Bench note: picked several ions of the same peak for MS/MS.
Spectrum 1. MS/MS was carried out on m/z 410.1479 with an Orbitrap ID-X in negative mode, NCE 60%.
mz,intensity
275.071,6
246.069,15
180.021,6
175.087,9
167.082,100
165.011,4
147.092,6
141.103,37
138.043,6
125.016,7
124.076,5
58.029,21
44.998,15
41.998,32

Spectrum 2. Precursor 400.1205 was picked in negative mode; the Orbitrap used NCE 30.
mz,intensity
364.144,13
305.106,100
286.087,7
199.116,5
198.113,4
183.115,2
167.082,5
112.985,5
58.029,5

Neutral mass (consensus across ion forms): 365.1497 from 410.1479 as [M+HCOO]-, 365.1511 from 400.1205 as [M+Cl]-
Question: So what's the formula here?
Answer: C18H24ClN3O3
Question: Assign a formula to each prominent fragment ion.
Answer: from the [M+HCOO]- precursor, 246.069 C14H13ClNO-, 167.082 C8H11N2O2-, 141.103 C7H13N2O-, 58.029 C2H4NO-, 41.998 CNO-
Question: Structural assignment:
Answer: C1CCCC1(NC(=O)CC(NC(C)=O)c1ccc(Cl)cc1)C(=O)NC
